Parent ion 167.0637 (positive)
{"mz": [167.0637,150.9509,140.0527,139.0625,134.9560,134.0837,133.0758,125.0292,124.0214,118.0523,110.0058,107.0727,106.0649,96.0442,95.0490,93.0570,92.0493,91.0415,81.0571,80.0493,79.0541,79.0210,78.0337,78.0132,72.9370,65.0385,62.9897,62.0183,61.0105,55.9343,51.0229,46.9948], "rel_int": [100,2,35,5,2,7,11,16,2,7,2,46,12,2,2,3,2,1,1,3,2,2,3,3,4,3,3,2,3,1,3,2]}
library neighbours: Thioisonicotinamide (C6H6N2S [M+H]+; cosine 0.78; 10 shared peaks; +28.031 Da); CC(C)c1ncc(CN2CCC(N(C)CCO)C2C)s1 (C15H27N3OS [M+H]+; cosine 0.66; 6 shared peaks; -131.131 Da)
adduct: [M+H]+
candidate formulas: C8H10N2S (-0.3 ppm), C7H12ClFO (+2.1 ppm), C6H12FO2P (+3.2 ppm)
formula: C8H10N2S
fragments: 134.0837 C8H10N2+, 133.0758 C8H9N2+, 118.0523 C7H6N2+, 107.0727 C7H9N+, 106.0649 C7H8N+
groups: thiol; pyridine
smiles: CCc1cc(C(=N)S)ccn1
name: ethionamide
instrument: Orbitrap ID-X, MSn scans merged into one pseudo-MS2
collision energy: stepped or merged NCE 20/30/40/45/60
